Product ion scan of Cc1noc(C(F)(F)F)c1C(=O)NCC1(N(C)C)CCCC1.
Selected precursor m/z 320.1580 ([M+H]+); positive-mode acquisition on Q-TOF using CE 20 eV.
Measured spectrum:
81.071 = 40; 178.012 = 65; 195.038 = 47; 207.038 = 117; 275.101 = 965; 320.159 = 999
